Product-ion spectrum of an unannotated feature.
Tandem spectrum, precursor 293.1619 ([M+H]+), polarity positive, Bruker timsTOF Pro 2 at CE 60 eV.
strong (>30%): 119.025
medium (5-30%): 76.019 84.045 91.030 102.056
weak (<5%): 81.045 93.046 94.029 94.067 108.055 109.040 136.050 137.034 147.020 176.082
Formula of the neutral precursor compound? C14H20N4O3. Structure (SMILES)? CC1CN(C(=O)Nc2ccc(C(N)=O)nc2)C(C)CCO1. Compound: rac-(2R,5R)-N-(6-carbamoylpyridin-3-yl)-2,5-dimethyl-1,4-oxazepane-4-carboxamide.
